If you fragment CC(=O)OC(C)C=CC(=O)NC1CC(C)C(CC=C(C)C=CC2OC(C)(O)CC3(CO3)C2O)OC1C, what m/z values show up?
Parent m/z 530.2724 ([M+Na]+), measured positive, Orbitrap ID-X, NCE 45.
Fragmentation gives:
Product m/z,Abund [%]
81.070,8
98.060,42
146.058,8
154.086,17
208.133,10
318.207,12
322.178,8
340.188,100
342.204,14
354.205,11
370.199,11
380.221,23
400.209,12
410.231,38
430.260,8
452.242,15
470.251,40
